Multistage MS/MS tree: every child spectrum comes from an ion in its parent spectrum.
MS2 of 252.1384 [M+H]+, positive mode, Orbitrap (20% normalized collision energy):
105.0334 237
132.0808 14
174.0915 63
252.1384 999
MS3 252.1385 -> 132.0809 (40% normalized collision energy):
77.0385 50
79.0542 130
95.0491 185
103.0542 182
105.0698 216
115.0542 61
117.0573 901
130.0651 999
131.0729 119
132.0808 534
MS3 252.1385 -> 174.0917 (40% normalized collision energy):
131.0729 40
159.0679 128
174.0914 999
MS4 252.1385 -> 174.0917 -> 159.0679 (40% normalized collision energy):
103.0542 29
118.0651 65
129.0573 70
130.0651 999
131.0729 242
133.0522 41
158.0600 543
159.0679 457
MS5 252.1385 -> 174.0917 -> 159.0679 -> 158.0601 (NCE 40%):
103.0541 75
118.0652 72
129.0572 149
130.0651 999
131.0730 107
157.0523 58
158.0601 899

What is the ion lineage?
C17H18NO+ -(C8H8O)-> C9H10N+
C17H18NO+ -(C6H6)-> C11H12NO+ -(CH3)-> C10H9NO+ -(H)-> C10H8NO+
So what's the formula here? C17H17NO. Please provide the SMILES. Cc1ccc(C)c(NC=CC(=O)c2ccccc2)c1.
